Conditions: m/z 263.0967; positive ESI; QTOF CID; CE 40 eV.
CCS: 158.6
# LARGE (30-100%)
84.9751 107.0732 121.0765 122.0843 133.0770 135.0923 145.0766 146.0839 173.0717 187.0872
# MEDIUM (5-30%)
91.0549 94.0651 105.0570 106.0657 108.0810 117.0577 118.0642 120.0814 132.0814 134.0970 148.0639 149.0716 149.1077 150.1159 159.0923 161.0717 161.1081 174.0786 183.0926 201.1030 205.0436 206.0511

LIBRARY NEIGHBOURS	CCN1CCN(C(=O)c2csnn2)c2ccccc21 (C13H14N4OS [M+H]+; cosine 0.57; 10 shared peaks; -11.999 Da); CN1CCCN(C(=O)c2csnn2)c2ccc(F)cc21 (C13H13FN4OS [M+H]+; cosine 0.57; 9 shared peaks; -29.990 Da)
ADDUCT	[M+H]+
FORMULA	C12H14N4OS
SMILES	CCNc1cc(C)ccc1NC(=O)c1csnn1
NAME	N-[2-(ethylamino)-4-methylphenyl]-1,2,3-thiadiazole-4-carboxamide
